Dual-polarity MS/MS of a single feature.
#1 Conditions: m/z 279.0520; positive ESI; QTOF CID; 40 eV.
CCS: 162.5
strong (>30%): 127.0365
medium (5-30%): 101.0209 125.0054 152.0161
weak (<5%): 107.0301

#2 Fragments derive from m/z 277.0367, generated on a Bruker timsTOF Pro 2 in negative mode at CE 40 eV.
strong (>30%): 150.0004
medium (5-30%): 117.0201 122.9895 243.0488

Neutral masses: 278.0447 from 279.0520 as [M+H]+; 278.0440 from 277.0367 as [M-H]-.
Formula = C12H8F2N4S
Fragments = from the [M+H]+ precursor, 152.0161 C5H4N4S+, 127.0365 C7H5F2+, 107.0301 C7H4F+
Smiles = Fc1cc(F)cc(CSc2ncnc3[nH]cnc23)c1
